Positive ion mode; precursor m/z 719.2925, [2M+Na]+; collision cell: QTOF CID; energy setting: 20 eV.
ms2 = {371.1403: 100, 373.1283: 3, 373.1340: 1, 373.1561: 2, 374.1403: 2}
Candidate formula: C18H24N2O3S. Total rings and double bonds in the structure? 8.
